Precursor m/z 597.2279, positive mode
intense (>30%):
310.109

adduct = [2M+Na]+
neutral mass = 287.1191
formula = C13H21NO4S
instrument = Bruker timsTOF Pro 2
collision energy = 20 eV
ccs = 233.3
